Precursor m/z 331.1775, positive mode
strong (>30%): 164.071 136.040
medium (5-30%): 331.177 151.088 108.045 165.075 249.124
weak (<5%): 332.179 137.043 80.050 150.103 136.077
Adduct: [M+H]+
Formula: C17H22N4O3
Fragments: 249.124 C13H17N2O3+, 164.071 C9H10NO2+, 151.088 C8H11N2O+, 136.040 C7H6NO2+, 108.045 C6H6NO+
Smiles: CCOc1nc(C)ccc1C(=O)NC1CCOC1c1ccnn1C
Name: 2-ethoxy-6-methyl-N-[(2S,3S)-2-(1-methyl-1H-pyrazol-5-yl)oxolan-3-yl]pyridine-3-carboxamide
Instrument: Bruker timsTOF Pro 2
Collision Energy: stepped 20/40/60 eV
Ccs: 181.5
